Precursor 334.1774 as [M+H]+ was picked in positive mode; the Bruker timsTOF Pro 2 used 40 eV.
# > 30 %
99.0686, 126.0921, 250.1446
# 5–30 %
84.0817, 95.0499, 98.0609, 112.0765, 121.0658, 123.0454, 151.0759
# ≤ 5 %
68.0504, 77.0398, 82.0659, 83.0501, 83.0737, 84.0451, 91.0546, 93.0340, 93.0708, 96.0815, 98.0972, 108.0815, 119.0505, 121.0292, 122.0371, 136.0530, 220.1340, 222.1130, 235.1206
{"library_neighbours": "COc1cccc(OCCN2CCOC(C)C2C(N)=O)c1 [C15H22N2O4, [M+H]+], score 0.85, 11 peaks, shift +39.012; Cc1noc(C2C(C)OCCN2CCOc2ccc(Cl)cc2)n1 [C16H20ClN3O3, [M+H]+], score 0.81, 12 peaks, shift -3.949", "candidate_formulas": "C17H23N3O4 (+3.8 ppm), C17H24ClN5 (-5.7 ppm), C12H21F2N7O2 (-7.1 ppm), C17H26ClF2NO (+9.1 ppm); 33 CHNOPSFCl formulas within 10 ppm", "formula": "C17H23N3O4", "fragments": "250.1446 C14H20NO3+, 151.0759 C9H11O2+, 126.0921 C7H12NO+, 123.0454 C7H7O2+, 112.0765 C6H10NO+, 99.0686 C5H9NO+, 98.0609 C5H8NO+, 95.0499 C6H7O+", "rdbe": "8", "groups": "methoxy, tertiary amine, benzene ring, morpholine", "smiles": "COc1ccccc1OCCN1CCOC(C)C1c1nc(C)no1"}
